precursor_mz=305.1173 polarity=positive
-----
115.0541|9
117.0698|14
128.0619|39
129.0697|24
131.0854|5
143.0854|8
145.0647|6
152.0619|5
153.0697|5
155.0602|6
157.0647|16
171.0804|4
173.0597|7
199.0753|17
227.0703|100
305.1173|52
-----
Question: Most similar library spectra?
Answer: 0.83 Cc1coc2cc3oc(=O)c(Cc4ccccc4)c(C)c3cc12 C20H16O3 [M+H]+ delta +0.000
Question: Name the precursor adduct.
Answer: [M+H]+
Question: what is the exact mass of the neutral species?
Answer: 304.1099
Question: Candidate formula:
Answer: C20H16O3
Question: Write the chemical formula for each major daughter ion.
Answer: 227.0703 C14H11O3+, 199.0753 C13H11O2+, 173.0597 C11H9O2+, 157.0647 C11H9O+, 152.0619 C12H8+
Question: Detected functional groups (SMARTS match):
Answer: benzene ring
Question: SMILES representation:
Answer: O=c1oc2c(c(O)c1Cc1ccccc1)-c1ccccc1CC2
Question: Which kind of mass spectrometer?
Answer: Orbitrap ID-X, MSn scans merged into one pseudo-MS2
Question: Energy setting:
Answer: merged NCE 20/30/40/60
